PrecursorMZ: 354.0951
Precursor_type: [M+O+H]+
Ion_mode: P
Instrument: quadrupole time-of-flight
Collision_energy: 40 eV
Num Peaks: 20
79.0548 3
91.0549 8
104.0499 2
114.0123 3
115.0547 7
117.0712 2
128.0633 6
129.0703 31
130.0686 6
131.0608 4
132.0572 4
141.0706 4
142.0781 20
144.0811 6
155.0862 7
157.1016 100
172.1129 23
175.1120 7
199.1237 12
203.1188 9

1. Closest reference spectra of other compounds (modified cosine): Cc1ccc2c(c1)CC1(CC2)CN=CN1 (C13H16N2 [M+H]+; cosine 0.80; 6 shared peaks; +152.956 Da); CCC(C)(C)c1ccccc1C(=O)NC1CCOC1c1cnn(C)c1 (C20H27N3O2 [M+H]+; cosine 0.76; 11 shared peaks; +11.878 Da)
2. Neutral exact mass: 337.0919
3. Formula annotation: C15H19N3O2S2
4. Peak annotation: 157.1016 C12H13+, 142.0781 C11H10+, 129.0703 C10H9+, 115.0547 C9H7+, 91.0549 C7H7+
5. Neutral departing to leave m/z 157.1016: C3H7N3O3S2
6. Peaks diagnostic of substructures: 91.0549 = benzyl/tropylium
7. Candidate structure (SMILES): CN(c1nncs1)S(=O)(=O)c1ccc(C2CCCCC2)cc1
